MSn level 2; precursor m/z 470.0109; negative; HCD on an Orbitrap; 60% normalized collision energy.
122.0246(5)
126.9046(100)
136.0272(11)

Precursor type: [M]-
Composition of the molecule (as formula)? C19H13IN5O2+
How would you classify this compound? Azoles / Tetrazoles
Identify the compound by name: Iodonitrotetrazolium
2D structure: O=[N+]([O-])c1ccc(-[n+]2nc(-c3ccccc3)nn2-c2ccc(I)cc2)cc1
